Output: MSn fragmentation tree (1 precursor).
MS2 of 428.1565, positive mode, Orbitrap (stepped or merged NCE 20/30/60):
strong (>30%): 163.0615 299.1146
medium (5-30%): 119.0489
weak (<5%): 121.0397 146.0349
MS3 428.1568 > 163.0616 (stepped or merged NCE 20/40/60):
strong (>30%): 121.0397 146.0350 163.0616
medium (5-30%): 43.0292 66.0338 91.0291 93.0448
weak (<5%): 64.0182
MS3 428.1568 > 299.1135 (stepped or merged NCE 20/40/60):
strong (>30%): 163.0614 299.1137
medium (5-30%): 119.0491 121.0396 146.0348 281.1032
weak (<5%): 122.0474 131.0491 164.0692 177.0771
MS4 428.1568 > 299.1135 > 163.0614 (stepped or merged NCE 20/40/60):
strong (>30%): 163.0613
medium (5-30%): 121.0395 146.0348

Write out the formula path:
C20H22N5O6+ -(C13H15NO5)-> C7H7N4O+
adduct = [M+H]+
formula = C20H21N5O6
smiles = Nc1nc(=O)c2c(CCc3ccc(C(=O)NC(CCC(=O)O)C(=O)O)cc3)c[nH]c2[nH]1
